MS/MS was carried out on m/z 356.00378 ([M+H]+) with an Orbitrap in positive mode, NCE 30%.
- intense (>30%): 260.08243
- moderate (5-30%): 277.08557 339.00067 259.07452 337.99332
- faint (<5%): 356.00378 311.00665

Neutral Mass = 354.9956
Formula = C16H10BrN3O2
Fragments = 339.00067 C16H10BrN3O+, 337.99332 C16H9BrN3O+, 277.08557 C16H11N3O2+, 260.08243 C16H10N3O+, 259.07452 C16H9N3O+
Neutral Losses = H2O (water) to 337.99332; Br (a bromine radical) to 277.08557
Class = Hydroxyindoles
Smiles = O=Nc1c(-c2c(O)[nH]c3cc(Br)ccc23)[nH]c2ccccc12
